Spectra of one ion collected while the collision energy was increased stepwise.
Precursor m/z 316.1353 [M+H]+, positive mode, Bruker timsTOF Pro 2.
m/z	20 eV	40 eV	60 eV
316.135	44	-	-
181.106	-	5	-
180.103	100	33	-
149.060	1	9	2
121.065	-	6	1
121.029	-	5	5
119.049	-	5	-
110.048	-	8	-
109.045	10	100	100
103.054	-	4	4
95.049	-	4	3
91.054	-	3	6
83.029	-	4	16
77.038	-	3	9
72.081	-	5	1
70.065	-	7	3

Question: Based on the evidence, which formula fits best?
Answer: C18H18FNO3
Question: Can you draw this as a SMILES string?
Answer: O1c2ccccc2OCC1CN(C)C(=O)Cc1cccc(F)c1
